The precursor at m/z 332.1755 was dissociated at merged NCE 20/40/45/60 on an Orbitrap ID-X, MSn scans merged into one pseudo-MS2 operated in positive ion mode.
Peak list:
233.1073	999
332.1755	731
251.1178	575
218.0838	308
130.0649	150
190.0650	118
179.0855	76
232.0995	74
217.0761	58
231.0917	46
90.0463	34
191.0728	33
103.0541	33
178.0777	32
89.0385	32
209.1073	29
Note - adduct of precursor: [M+H]+. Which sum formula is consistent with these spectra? C21H21N3O. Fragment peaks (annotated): 233.1073 C16H13N2+, 232.0995 C16H12N2+, 218.0838 C15H10N2+. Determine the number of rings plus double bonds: 13. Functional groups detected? amide; aniline nitrogen; benzene ring; pyridine; pyrrolidine. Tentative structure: Cc1ccc2nc(C(=O)N3CCCC3)cc(Nc3ccccc3)c2c1.
